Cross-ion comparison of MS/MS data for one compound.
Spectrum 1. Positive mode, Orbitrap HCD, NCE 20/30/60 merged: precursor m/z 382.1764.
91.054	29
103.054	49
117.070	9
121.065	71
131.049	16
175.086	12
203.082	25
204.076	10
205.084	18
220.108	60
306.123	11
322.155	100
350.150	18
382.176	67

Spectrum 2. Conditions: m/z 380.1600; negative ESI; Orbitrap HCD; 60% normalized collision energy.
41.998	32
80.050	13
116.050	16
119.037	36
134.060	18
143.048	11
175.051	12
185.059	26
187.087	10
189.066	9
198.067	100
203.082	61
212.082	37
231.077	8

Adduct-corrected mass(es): 381.1691 from 382.1764 as [M+H]+, 381.1673 from 380.1600 as [M-H]-.
Formula: C21H23N3O4
Fragments: from the [M+H]+ precursor, 322.155 C19H20N3O2+, 220.108 C11H14N3O2+, 121.065 C8H9O+, 103.054 C8H7+, 91.054 C7H7+
Smiles: COC(=O)C(Cc1ccccc1)NC(=O)c1cc(C(C)C)nc2onc(C)c12
Name: EiM08-20111
